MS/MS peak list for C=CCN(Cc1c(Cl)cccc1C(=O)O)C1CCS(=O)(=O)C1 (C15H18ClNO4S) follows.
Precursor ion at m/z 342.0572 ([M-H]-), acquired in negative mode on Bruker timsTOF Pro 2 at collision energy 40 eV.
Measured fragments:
{63.9628, 9} = O2S-;
{64.9703, 2} = HO2S-;
{69.0349, 15};
{70.9963, 2} = C3H3S-;
{78.9865, 5} = CH3O2S-;
{90.9860, 22} = C2H3O2S-;
{98.9909, 2} = C4H3OS-;
{117.0012, 100} = C4H5O2S-;
{125.0154, 19} = C7H6Cl-
